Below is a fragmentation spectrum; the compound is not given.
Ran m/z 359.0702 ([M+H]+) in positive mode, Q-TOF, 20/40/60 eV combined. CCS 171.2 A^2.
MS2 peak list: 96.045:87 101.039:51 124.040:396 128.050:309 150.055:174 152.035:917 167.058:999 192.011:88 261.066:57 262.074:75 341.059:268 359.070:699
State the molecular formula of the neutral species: C17H14N2O5S. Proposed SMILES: COc1ccc(C(=O)O)cc1NS(=O)(=O)c1cccc2cccnc12.
